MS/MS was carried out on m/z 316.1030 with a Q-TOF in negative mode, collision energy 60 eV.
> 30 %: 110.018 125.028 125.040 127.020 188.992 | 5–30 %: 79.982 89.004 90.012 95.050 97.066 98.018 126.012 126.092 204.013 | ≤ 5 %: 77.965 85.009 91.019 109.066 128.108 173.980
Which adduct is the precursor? [M-H]-. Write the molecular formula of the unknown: C14H20FNO4S. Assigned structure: c1cc(S(=O)(=O)NCC2CCCCC2O)cc(OC)c1F.
